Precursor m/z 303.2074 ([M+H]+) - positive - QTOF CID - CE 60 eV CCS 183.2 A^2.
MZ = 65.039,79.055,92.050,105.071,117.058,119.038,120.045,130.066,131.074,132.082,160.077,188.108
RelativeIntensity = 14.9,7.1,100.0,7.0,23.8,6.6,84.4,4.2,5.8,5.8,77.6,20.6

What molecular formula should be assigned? C18H26N2O2
SMILES: C1CN(C(=O)c2ccc(NCC3CCC3)cc2)CCC1CO
